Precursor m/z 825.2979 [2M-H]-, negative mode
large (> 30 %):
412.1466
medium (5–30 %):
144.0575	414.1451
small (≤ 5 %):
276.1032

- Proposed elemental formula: C20H23N5O3S
- Composition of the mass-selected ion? C40H45N10O6S2-
- Substructures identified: amide, sulfonamide, benzene ring, pyridine, pyrazole
- Putative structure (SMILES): CCN(CC)S(=O)(=O)c1cc(NC(=O)c2cnn(-c3cccnc3)c2)ccc1C
- Instrument: Bruker timsTOF Pro 2
- Collision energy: stepped 20/40/60 eV
- Collision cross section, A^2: 274.2
